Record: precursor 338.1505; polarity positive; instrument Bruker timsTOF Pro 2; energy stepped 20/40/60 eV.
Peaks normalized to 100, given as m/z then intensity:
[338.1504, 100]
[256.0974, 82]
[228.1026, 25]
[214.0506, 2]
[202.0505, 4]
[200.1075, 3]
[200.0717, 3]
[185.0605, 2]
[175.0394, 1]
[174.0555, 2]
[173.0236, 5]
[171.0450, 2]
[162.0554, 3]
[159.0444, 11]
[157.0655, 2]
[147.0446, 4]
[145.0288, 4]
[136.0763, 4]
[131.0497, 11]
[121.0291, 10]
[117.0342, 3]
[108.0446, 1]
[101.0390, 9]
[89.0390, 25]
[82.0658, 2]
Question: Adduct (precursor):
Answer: [M+H]+
Question: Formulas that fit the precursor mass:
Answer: C19H19N3O3 (+1.7 ppm), C16H26ClF2NS (-3.1 ppm), C10H22F3N3O6 (-8.4 ppm), C17H18F3N3O (+9.0 ppm); 48 CHNOPSFCl formulas within 10 ppm
Question: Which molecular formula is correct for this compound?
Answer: C19H19N3O3
Question: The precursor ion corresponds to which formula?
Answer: C19H20N3O3+
Question: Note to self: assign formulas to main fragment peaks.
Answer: 256.0974 C15H14NO3+; 228.1026 C14H14NO2+; 173.0236 C10H5O3+; 131.0497 C9H7O+; 101.0390 C8H5+
Question: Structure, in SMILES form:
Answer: N1(C(=O)c2cc(=O)c3ccccc3o2)CCCC(n2cc(C)cn2)C1
Question: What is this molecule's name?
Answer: 2-[3-(4-methyl-1H-pyrazol-1-yl)piperidine-1-carbonyl]-4H-chromen-4-one
